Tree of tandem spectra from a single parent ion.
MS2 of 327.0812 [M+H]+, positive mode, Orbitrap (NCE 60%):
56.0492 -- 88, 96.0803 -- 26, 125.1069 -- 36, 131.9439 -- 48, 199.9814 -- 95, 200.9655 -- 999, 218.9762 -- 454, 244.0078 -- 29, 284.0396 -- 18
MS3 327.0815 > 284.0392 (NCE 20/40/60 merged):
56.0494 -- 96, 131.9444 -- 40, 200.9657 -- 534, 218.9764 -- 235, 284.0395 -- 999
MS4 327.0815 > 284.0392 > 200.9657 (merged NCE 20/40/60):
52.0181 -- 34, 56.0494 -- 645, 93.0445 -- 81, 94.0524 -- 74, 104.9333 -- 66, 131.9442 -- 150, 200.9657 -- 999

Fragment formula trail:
C13H20BrN4O+ -(C2H5N)-> C11H15BrN3O+ -(C5H9N)-> C6H6BrN2O+
Determine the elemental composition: C13H19BrN4O. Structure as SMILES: O=C(c1nn(C)c(C)c1Br)N1CCN2CCCC2C1. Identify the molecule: 2-[(4-bromo-1,5-dimethyl-1H-pyrazol-3-yl)carbonyl]octahydropyrrolo[1,2-a]pyrazine.
